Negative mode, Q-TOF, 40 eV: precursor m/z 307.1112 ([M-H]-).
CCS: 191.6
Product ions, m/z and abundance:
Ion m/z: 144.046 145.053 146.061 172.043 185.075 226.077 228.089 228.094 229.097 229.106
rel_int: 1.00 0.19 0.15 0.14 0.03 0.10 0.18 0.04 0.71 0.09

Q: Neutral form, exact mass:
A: 308.1195
Q: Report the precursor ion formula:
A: C15H19N2O3S-
Q: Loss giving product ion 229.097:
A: C2H6OS
Q: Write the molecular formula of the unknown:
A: C15H20N2O3S
Q: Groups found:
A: amide, methoxy, benzene ring, indole
Q: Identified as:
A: N-(1-methanesulfinylpropan-2-yl)-2-(5-methoxy-1H-indol-3-yl)acetamide
Q: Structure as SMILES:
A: COc1ccc2[nH]cc(CC(=O)NC(C)CS(C)=O)c2c1
